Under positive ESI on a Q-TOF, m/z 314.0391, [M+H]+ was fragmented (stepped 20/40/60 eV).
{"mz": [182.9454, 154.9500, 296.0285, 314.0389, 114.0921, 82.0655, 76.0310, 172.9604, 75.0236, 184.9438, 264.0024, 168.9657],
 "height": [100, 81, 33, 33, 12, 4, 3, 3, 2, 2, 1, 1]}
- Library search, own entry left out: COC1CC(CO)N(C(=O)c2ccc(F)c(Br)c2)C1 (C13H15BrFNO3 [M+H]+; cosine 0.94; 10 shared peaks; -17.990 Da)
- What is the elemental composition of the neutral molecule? C13H16BrNO3
- Give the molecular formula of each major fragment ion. 296.0285 C13H15BrNO2+, 182.9454 C7H4BrO+, 154.9500 C6H4Br+
- What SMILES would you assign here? COC1CC(CO)N(C(=O)c2cccc(Br)c2)C1
